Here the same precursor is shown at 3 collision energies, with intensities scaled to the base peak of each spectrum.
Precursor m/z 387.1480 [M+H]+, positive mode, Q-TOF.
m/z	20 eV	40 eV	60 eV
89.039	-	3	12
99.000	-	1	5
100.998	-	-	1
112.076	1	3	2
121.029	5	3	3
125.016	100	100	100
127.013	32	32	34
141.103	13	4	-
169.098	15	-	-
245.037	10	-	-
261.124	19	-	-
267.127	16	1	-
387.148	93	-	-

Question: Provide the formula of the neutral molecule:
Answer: C21H23ClN2O3
Question: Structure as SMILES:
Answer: CN1CCOC2CN(C(=O)c3ccccc3OCc3ccc(Cl)cc3)CC21
